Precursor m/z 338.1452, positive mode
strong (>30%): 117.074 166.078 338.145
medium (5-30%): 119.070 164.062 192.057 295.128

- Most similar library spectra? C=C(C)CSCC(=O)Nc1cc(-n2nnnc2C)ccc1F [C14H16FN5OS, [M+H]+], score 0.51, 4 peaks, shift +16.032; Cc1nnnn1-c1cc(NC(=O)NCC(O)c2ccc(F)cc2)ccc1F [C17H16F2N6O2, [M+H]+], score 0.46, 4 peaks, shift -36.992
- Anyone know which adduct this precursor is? [M+H]+
- Exact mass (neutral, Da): 337.1373
- Deduce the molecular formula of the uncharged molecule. C15H20FN5OS
- Fragment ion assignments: 117.074 C6H13S+
- Translate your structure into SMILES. CCSC(C(=O)Nc1cc(-n2nnnc2C)ccc1F)C(C)C
- Instrument: Bruker timsTOF Pro 2
- Energy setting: 20 eV
- CCS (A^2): 186.8
